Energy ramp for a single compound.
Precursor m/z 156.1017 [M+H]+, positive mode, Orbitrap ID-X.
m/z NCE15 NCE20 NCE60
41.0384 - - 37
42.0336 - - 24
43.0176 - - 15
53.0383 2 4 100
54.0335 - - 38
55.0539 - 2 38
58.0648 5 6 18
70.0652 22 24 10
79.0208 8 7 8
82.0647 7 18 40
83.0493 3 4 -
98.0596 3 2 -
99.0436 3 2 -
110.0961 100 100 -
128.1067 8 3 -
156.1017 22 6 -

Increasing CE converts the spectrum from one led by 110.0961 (C7H12N+) to one led by 53.0383 (C4H5+).
Fragments	110.0961 C7H12N+, 82.0647 C5H8N+, 70.0652 C4H8N+, 58.0648 C3H8N+, 55.0539 C4H7+, 54.0335 C3H4N+, 53.0383 C4H5+, 43.0176 C2H3O+
Formula	C8H13NO2
Smiles	O=C(O)C1(NC2CC2)CCC1
